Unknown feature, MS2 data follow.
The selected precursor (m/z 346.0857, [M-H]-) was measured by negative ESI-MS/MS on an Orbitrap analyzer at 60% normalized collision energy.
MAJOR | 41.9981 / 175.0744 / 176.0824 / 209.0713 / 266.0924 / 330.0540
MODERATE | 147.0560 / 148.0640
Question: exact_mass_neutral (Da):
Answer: 347.0940
Question: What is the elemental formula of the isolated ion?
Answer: C16H16N3O4S-
Question: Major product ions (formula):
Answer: 330.0540 C15H12N3O4S-; 176.0824 C9H10N3O-; 175.0744 C9H9N3O-
Question: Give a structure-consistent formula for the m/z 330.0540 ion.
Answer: C15H12N3O4S-
Question: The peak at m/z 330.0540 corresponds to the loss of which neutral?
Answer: CH4
Question: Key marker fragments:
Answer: 41.9981 = cyanate
Question: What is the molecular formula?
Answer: C16H17N3O4S
Question: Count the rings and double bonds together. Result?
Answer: 10
Question: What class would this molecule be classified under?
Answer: Diazanaphthalenes / Benzodiazines
Question: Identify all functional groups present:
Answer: methoxy, aniline nitrogen, sulfonamide, urea, benzene ring
Question: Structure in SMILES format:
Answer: c1cccc(OC)c1S(=O)(=O)Nc1ccc2c(c1)CN(C)C(=O)N2
Question: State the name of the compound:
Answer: PFI-1
